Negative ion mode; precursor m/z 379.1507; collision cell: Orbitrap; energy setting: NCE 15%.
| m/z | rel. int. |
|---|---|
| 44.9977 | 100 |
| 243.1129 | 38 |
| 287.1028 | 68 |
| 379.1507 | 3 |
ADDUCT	[M+HCOO]-
CANDIDATE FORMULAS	C15H24F2N2O2S (-0.5 ppm), C17H22N2O5 (-1.1 ppm), C13H18F4N6 (-1.2 ppm), C8H24F2N8S2 (-2.5 ppm), C17H28ClFOS (-2.5 ppm); 25 CHNOPSFCl formulas within 5 ppm
FORMULA	C17H22N2O5
FRAGMENTS	287.1028 C15H15N2O4-, 243.1129 C14H15N2O2-, 44.9977 CHO2-
SMILES	c1cc(N2CC(CNC(=O)CCC(=O)OCC)OC2=O)ccc1C
